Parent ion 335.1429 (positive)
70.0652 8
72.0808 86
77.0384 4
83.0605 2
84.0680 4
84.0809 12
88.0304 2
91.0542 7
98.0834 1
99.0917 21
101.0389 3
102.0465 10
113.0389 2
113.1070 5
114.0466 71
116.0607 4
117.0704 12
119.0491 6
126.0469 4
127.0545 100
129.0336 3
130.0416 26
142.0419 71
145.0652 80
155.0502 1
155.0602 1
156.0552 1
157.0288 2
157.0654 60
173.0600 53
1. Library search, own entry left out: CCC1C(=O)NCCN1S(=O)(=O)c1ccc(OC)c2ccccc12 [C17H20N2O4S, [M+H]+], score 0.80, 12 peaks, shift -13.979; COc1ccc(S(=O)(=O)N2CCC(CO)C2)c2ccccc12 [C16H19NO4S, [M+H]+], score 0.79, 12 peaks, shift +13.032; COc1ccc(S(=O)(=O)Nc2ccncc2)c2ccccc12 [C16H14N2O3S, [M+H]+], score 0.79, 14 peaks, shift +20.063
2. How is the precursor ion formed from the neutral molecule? [M+H]+
3. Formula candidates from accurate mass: C17H22N2O3S (+1.5 ppm), C12H17F3N6O2 (-2.6 ppm), C15H27O4PS (-3.4 ppm); 61 CHNOPSFCl formulas within 10 ppm
4. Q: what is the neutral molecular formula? C17H22N2O3S
5. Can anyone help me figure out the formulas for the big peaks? 145.0652 C10H9O+, 127.0545 C10H7+, 72.0808 C4H10N+
6. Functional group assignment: methoxy, tertiary amine, sulfonamide, benzene ring, piperazine
7. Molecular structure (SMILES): COc1ccc(S(=O)(=O)N2CCN(CC)CC2)c2ccccc12
8. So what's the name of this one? 1-ethyl-4-[(4-methoxynaphthalen-1-yl)sulfonyl]piperazine
9. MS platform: Bruker timsTOF Pro 2
10. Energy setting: 60 eV
11. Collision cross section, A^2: 176.8
